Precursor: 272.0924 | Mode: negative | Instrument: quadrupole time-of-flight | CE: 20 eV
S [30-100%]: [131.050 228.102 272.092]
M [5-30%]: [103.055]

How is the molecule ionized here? [M-H]-. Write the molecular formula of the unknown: C15H15NO4. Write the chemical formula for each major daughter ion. 228.102 C14H14NO2-, 131.050 C9H7O-, 103.055 C8H7-. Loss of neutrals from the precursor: CO2 (carbon dioxide) to 228.102. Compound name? 1-(3-methyl-1-benzofuran-2-carbonyl)pyrrolidine-3-carboxylic acid. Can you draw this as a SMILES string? Cc1c(C(=O)N2CCC(C(=O)O)C2)oc2ccccc12.
